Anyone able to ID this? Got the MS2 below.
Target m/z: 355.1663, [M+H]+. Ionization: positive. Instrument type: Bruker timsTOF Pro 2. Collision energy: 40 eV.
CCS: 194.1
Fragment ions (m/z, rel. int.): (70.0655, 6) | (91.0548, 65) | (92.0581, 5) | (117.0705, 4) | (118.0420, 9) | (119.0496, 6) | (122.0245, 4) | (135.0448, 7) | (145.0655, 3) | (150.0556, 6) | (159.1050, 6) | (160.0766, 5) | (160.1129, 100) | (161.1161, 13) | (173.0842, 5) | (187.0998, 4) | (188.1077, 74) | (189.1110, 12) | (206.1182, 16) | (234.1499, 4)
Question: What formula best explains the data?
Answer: C20H22N2O4
Question: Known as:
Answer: [4-(pyrrolidine-1-carbonyl)phenyl]methyl 2-ethoxypyridine-3-carboxylate
Question: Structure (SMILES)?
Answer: CCOc1ncccc1C(=O)OCc1ccc(C(=O)N2CCCC2)cc1
